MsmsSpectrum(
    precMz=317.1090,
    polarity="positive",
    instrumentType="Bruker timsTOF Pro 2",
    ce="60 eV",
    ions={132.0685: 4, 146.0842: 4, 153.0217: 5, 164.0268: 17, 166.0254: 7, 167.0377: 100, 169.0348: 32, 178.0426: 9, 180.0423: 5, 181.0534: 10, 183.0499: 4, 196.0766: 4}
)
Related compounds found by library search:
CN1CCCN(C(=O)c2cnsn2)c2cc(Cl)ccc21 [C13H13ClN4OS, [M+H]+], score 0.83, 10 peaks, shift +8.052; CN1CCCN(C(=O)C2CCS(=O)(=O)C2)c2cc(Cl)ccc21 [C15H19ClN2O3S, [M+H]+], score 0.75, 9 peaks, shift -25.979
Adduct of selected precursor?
[M+H]+
Which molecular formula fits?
C14H21ClN2O2S
Precursor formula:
C14H22ClN2O2S+
Structure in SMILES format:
N1(CCCS(C)(=O)=O)CCCN(C)c2ccc(Cl)cc21
